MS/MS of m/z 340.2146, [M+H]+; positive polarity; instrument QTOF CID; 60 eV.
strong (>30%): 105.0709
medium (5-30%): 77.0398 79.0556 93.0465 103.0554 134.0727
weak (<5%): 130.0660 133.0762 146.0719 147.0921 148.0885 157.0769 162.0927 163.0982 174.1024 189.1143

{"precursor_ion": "C19H26N5O+", "diagnostic_ions": "77.0398 = phenyl", "formula": "C19H25N5O", "smiles": "Cc1cccc(CNC2CCN(c3nc(C(N)=O)nc(C)c3C)C2)c1"}
